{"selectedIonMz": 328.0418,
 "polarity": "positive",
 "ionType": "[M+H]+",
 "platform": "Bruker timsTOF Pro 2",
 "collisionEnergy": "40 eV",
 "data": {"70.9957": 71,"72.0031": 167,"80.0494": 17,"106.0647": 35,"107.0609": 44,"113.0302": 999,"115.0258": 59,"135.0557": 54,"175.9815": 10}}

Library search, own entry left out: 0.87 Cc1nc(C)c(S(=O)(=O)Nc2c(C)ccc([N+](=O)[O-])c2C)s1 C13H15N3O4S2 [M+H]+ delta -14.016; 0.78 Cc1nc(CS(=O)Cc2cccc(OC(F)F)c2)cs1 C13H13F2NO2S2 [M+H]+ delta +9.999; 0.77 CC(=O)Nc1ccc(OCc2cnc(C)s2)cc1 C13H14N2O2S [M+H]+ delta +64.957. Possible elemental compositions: C12H13N3O4S2 (-0.7 ppm), C8H12F2N5O3PS (-6.5 ppm), C10H16ClFN3O2PS (-8.6 ppm), C9H8F3N3O7 (+9.4 ppm); 89 CHNOPSFCl formulas within 10 ppm. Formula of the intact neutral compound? C12H13N3O4S2. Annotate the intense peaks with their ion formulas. 135.0557 C7H7N2O+; 113.0302 C5H7NS+; 107.0609 C6H7N2+; 106.0647 C7H8N+. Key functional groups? aniline nitrogen; nitro; sulfonamide; benzene ring; thiazole. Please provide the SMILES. Cc1nc(C)c(S(=O)(=O)Nc2cccc([N+](=O)[O-])c2C)s1.
